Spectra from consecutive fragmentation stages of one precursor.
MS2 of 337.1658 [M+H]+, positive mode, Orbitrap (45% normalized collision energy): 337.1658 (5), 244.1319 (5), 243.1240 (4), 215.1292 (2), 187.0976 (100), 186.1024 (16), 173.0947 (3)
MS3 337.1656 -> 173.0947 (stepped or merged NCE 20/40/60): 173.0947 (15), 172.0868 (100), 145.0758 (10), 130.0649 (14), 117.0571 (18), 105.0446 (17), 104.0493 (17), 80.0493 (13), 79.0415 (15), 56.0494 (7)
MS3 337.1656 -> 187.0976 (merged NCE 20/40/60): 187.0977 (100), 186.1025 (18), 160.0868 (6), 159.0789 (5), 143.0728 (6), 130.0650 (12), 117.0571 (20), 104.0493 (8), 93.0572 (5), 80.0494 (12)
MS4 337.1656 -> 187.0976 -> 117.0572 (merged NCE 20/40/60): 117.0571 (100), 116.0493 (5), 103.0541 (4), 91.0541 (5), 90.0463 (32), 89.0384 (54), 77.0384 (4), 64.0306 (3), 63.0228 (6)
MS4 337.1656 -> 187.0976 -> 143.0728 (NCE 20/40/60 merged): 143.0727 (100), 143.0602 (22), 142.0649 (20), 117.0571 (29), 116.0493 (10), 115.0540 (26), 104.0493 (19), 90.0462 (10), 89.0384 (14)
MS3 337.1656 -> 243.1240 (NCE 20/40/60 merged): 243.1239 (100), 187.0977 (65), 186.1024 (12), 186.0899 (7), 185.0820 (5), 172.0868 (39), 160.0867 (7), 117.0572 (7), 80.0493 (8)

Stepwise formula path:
C19H21N4O2+ -(C9H10NO2)-> C10H11N3+
C19H21N4O2+ -(C9H10O2)-> C10H11N4+ -(C2H4N3)-> C8H7N+
C19H21N4O2+ -(C9H10O2)-> C10H11N4+ -(H2N3)-> C10H9N+
C19H21N4O2+ -(C6H6O)-> C13H15N4O+
formula: C19H20N4O2
smiles: CC(Oc1ccccc1)C(=O)NCc1cc(-c2ccncc2)nn1C
